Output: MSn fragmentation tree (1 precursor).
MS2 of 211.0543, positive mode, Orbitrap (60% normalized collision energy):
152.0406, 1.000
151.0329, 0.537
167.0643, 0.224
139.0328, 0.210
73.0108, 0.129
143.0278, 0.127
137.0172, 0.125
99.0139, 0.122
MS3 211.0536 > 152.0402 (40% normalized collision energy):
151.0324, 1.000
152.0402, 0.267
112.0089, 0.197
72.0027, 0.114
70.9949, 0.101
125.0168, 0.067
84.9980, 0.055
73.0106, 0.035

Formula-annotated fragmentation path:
C9H11N2O2S+ -(C2H3O2)-> C7H8N2S+
1. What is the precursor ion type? [M+H]+
2. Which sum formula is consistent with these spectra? C9H10N2O2S
3. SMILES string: c1(C(=O)O)c(CC)nc2sc(C)cn12
4. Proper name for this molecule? 6-Ethyl-2-methylimidazo[2,1-b]thiazole-5-carboxylic acid
